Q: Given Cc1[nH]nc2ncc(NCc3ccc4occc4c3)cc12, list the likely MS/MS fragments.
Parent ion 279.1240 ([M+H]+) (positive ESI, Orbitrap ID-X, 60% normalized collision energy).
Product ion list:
(95.0494) 50
(103.0545) 53 = C8H7+
(107.0481) 31
(120.0560) 39 = C6H6N3+
(121.0639) 131
(131.0496) 999 = C9H7O+
(148.0749) 172
